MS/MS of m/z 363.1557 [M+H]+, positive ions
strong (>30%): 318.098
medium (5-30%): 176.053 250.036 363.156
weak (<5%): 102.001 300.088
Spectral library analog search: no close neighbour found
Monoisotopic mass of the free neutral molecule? 362.1487
Candidate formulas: C19H26N2OS2 (-0.6 ppm), C10H26N4O8S (+3.6 ppm), C12H24F2N2O8 (-4.6 ppm); 46 CHNOPSFCl formulas within 5 ppm
Best-fit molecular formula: C19H26N2OS2
Interpreted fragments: 318.098 C17H20NOS2+, 300.088 C17H18NS2+, 250.036 C12H12NOS2+, 176.053 C10H10NS+
Name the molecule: N-[2-(1-benzothiophen-3-yl)-2-(dimethylamino)ethyl]-2-(cyclopentylsulfanyl)acetamide
Give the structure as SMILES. CN(C)C(CNC(=O)CSC1CCCC1)c1csc2ccccc12
Which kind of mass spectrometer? Orbitrap ID-X
Collision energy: NCE 15
